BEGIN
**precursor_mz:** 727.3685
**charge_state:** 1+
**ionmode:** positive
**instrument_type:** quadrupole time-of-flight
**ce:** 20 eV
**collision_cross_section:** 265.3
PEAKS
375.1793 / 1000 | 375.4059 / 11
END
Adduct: [2M+Na]+
Formula: C20H24N4O2
Fragments: 375.1793 C20H24N4NaO2+
